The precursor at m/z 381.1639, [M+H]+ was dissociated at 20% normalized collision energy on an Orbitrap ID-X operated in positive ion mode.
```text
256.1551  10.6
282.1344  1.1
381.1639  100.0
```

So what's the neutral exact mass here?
380.1572
Empirical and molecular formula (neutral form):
C17H19F3N6O
Assign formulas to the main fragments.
256.1551 C14H18N5+
What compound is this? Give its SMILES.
CCC1CN(C(=O)NCC(F)(F)F)CC1c1cnc2cnc3[nH]ccc3n12
Name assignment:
Upadacitinib
